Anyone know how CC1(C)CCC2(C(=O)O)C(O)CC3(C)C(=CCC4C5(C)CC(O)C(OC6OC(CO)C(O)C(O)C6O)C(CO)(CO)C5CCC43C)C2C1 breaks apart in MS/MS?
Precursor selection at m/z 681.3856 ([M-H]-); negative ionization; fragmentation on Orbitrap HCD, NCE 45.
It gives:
|| M/Z || Rel. Int. [%] || label ||
|| 59.0133 || 99 || C2H3O2- ||
|| 71.0132 || 76 || C3H3O2- ||
|| 89.0238 || 100 || C3H5O3- ||
|| 101.0238 || 90 || C4H5O3- ||
|| 113.0237 || 45 || C5H5O3- ||
|| 119.0344 || 57 || C4H7O4- ||
|| 391.2991 || 23 ||  ||
|| 409.3115 || 17 || C28H41O2- ||
|| 457.3315 || 35 || C29H45O4- ||
